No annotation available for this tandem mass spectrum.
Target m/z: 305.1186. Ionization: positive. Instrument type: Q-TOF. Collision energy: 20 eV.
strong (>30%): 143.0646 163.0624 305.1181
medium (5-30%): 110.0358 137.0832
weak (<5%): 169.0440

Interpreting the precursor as [M+H]+ gives M = 305.1186 - 1.0073, i.e. 304.1113 Da.
Accurate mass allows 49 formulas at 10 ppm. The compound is C13H16N6OS (+2.3 ppm, 9 rings plus double bonds).
Top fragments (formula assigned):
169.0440 C7H9N2OS+, loss of C6H8N4
163.0624 C7H7N4O+, loss of C6H10N2S
143.0646 C6H11N2S+, loss of C7H6N4O
137.0832 C6H9N4+, loss of C7H8N2OS
110.0358 C4H4N3O+, loss of C9H13N3S
ID: CCCc1csc(NC(=O)Nc2ccn(CCC#N)n2)n1  FORMULA: C13H16N6OS
